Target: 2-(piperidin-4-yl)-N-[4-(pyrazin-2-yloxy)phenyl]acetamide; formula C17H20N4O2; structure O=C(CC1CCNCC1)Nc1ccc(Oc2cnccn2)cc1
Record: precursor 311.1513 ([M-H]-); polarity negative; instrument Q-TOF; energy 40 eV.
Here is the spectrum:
strong, over 30% at m/z 134.0244 [C7H4NO2-], 311.1529 [C17H19N4O2-].
medium, 5 to 30% at m/z 107.0372, 185.0592, 186.0672 [C10H8N3O-], 232.1226 [C13H16N2O2-].
weak, up to 5% at m/z 95.0249 [C4H3N2O-], 106.0299 [C6H4NO-].
